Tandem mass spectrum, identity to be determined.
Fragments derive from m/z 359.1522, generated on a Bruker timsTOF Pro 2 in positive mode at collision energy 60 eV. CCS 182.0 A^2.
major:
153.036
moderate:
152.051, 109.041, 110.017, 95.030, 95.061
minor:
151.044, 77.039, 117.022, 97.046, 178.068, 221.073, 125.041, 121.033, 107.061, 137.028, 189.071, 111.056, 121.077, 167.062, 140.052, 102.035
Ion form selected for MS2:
[M+H]+
Neutral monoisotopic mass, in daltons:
358.1441
Write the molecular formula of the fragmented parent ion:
C18H20FN4O3+
Can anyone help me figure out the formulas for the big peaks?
95.030 C6H4F+
Write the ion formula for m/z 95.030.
C6H4F+
Which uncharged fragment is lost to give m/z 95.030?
C12H16N4O3
Which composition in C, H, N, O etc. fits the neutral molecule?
C18H19FN4O3
Ring/double-bond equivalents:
11
Anyone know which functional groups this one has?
methoxy; benzene ring; pyrazole; aryl fluoride
2D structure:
COc1ccc(-c2nnc(C3CCCOC3c3cnn(C)c3)o2)c(F)c1
State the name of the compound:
2-(2-fluoro-4-methoxyphenyl)-5-[(2R,3R)-2-(1-methyl-1H-pyrazol-4-yl)oxan-3-yl]-1,3,4-oxadiazole
